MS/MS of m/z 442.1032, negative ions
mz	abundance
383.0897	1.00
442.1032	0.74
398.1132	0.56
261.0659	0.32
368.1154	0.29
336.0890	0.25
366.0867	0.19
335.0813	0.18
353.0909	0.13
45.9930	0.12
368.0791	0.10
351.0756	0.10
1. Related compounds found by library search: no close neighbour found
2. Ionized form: [M-H]-
3. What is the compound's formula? C24H17N3O6
4. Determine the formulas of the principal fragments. 398.1132 C23H16N3O4-; 368.1154 C23H16N2O3-; 366.0867 C22H12N3O3-; 335.0813 C22H11N2O2-; 261.0659 C16H9N2O2-
5. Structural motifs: carboxylic acid; methoxy; nitro; benzene ring; pyrimidine
6. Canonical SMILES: COc1ccc2nc(C=Cc3cccc([N+](=O)[O-])c3)n(-c3ccc(C(=O)O)cc3)c(=O)c2c1
7. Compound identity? QNZ46
8. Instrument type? Orbitrap ID-X
9. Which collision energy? merged NCE 20/30/60
